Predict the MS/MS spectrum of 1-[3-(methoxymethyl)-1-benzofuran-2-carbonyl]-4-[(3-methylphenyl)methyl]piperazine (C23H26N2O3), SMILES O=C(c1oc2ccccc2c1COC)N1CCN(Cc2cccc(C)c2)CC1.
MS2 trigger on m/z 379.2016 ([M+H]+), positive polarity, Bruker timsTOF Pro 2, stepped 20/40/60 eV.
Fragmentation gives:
**Major** 105.071 [C8H9+] 159.045 [C10H7O2+] 242.106 [C14H14N2O2+] 347.176 [C22H23N2O2+]
**Moderate** 77.039 [C6H5+] 79.055 [C6H7+] 83.061 [C4H7N2+] 103.055 [C8H7+] 187.124 [C12H15N2+] 188.131 [C12H16N2+] 202.087 [C12H12NO2+] 379.203 [C23H27N2O3+]
**Minor** 111.056 [C5H7N2O+]
Collision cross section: 195.9
